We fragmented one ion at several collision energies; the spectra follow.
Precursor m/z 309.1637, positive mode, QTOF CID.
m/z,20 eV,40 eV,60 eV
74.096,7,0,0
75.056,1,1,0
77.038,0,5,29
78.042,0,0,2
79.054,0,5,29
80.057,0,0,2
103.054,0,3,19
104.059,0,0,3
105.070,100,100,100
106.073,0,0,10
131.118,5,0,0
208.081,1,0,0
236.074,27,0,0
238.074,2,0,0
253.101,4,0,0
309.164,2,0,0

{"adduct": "[M+H]+", "formula": "C16H24N2O2S", "smiles": "CC(C)(C)NC(=O)CNC(=O)CSCc1ccc(C)cc1", "name": "N-tert-butyl-2-(2-{[(4-methylphenyl)methyl]sulfanyl}acetamido)acetamide"}
